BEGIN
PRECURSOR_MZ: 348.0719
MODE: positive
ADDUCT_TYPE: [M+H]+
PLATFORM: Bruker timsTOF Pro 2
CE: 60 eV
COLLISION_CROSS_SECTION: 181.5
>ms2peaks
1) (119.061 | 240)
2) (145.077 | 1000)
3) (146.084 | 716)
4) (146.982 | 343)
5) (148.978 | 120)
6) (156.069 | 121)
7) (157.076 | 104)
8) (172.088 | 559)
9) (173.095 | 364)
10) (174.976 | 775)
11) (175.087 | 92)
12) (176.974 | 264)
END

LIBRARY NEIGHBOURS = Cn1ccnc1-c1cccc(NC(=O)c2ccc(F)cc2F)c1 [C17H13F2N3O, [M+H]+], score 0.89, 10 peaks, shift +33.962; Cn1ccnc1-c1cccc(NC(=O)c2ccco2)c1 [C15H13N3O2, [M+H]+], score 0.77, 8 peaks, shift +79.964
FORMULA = C17H12ClF2N3O
FRAGMENTS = 174.976 C7H2ClF2O+, 157.076 C10H9N2+, 146.982 C6H2ClF2+
GROUPS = amide; benzene ring; imidazole; aryl fluoride; aryl chloride
SMILES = Cn1ccnc1-c1cccc(NC(=O)c2cc(F)c(Cl)cc2F)c1
